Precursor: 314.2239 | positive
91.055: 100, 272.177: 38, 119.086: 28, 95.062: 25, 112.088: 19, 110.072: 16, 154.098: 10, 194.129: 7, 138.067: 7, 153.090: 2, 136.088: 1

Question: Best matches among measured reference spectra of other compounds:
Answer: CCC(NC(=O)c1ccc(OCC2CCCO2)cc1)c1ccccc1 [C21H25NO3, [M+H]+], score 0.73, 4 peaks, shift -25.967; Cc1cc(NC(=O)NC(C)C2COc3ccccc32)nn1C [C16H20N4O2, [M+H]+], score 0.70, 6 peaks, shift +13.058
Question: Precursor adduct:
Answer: [M+H]+
Question: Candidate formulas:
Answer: C16H28FN3O2 (+0.2 ppm), C9H28FN9S (-2.0 ppm), C18H32ClNO (-2.0 ppm), C13H29F2N3O3 (-3.4 ppm), C19H27N3O (+3.9 ppm); 11 CHNOPSFCl formulas within 10 ppm
Question: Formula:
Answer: C19H27N3O
Question: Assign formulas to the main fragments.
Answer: 272.177 C16H22N3O+; 119.086 C9H11+; 112.088 C5H10N3+; 95.062 C5H7N2+; 91.055 C7H7+
Question: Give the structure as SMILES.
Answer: CCC(CC(=O)Nc1c(C)nn(C(C)C)c1C)c1ccccc1
Question: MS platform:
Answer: Bruker timsTOF Pro 2
Question: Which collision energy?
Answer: 40 eV
Question: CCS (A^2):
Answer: 181.8
